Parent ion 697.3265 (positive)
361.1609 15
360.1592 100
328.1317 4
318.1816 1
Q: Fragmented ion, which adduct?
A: [2M+Na]+
Q: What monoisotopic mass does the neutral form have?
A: 337.1689
Q: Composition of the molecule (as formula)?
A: C18H24FNO4
Q: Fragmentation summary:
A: 328.1317 C17H20FNNaO3+
Q: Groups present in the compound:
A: carboxylic acid; amide; methoxy; benzene ring; piperidine; aryl fluoride
Q: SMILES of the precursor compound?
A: COC(C)(C(=O)N1CCC(CCC(=O)O)CC1)c1ccccc1F
Q: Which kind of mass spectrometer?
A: Bruker timsTOF Pro 2
Q: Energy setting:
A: 60 eV
Q: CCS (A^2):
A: 244.4
